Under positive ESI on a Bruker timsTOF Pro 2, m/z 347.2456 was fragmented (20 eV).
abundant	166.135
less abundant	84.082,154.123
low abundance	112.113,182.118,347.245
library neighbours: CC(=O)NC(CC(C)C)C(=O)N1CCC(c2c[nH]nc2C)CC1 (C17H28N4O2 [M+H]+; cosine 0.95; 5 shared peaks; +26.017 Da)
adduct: [M+H]+
neutral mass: 346.2369
formula: C19H30N4O2
groups: amide; pyrrolidine; pyrazole
name: N-(4-methyl-1-{2-[(4-methyl-1H-pyrazol-1-yl)methyl]pyrrolidine-1-carbonyl}cyclohexyl)acetamide
smiles: N1(C(=O)C2(NC(C)=O)CCC(C)CC2)CCCC1Cn1cc(C)cn1
